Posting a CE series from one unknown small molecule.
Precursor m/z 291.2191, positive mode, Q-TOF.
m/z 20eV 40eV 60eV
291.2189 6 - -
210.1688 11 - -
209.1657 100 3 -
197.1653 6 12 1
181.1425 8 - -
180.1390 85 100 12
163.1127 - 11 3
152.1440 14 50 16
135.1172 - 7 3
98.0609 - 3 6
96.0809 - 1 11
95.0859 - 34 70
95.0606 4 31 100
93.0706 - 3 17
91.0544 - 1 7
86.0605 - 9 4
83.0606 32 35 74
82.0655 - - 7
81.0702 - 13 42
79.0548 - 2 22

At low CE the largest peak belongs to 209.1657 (C12H21N2O+); by high CE, 95.0606 (C5H7N2+) is largest.
ADDUCT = [M+H]+
FRAGMENTS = 209.1657 C12H21N2O+, 197.1653 C11H21N2O+, 180.1390 C11H18NO+, 163.1127 C11H15O+, 152.1440 C10H18N+, 96.0809 C6H10N+, 95.0859 C7H11+, 95.0606 C5H7N2+
FORMULA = C16H26N4O
SMILES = Cc1n[nH]cc1CNC(=O)N1CCCC2(CCCCC2)C1
